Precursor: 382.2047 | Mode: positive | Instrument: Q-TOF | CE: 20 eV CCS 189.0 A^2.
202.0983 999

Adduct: [M+H]+
Neutral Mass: 381.1965
Formula: C21H24FN5O
Fragments: 202.0983 C11H12N3O+
Smiles: Cc1nn(C)c(Oc2cccnc2)c1CN1CCN(c2ccccc2F)CC1
